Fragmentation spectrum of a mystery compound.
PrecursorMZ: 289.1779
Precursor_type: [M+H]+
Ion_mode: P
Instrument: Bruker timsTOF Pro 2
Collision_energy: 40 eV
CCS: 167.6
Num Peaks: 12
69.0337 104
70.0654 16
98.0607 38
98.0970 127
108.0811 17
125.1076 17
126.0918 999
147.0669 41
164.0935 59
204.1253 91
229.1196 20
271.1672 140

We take [M+H]+, so the intact neutral weighs 289.1779 - 1.0073 = 288.1706 Da.
Tolerance 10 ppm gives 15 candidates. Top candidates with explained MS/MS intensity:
C11H21FN6O2 -1.3 ppm, 93%
C14H20N6O +2.7 ppm, 100%
C12H25N4O2P -3.1 ppm, 98%
C13H25ClN4O -3.7 ppm, 98%
C13H24N2O5 +7.3 ppm, 95%
Parsimony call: C14H20N6O (+2.7 ppm, RDBE 8) beats C12H25N4O2P, which covers the fragments equally but needs more heteroatom kinds.
What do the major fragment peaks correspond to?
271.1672 C14H19N6+, loss of water (H2O)
204.1253 C10H14N5+, loss of C4H7NO
164.0935 C7H10N5+, loss of C7H11NO
147.0669 C7H7N4+, loss of C7H14N2O
126.0918 C7H12NO+, loss of C7H9N5
98.0970 C6H12N+, loss of C8H9N5O
69.0337 C4H5O+, loss of C10H16N6
The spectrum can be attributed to 1-[2-({1,6-dimethyl-1H-pyrazolo[3,4-d]pyrimidin-4-yl}amino)propyl]pyrrolidin-2-one, C14H20N6O, Cc1nc(NC(C)CN2CCCC2=O)c2cnn(C)c2n1.
